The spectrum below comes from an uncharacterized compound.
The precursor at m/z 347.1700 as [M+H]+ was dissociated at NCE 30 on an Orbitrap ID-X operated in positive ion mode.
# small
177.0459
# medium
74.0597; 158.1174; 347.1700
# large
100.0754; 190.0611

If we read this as [M+H]+, the neutral should be 347.1700 - 1.0073 = 346.1627 Da.
Formula: C17H22N4O4, -4.0 ppm, RDBE 9 (one of 28 candidates at 5 ppm).
Annotated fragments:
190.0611 C9H8N3O2+, loss of C8H15NO2
158.1174 C8H16NO2+, loss of C9H7N3O2
100.0754 C5H10NO+, loss of C12H13N3O3; methylene-morpholinium
74.0597 C3H8NO+, loss of C14H15N3O3
Explained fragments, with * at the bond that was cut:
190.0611 *C(=O)Nc1cc(-c2ccco2)nn1C
158.1174 *N1CCOC2(CCCOC2)C1
Taken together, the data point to C1N(C(=O)Nc2cc(-c3ccco3)nn2C)CCOC12CCCOC2 (C17H22N4O4).
